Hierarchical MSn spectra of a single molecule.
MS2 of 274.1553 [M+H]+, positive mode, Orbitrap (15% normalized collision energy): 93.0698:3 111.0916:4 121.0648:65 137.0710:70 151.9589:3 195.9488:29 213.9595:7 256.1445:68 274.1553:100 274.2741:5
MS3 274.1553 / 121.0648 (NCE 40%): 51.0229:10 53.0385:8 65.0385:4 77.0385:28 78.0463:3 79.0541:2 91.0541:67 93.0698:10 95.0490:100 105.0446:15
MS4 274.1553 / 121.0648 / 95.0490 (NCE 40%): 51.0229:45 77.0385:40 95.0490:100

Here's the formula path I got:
C15H20N3O2+, minus C7H11N3O gives C8H9O+, minus C2H2 gives C6H7O+
1. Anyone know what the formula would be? C15H19N3O2
2. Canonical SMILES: CCc1nn(C)cc1C(=O)NCc1ccc(CO)cc1
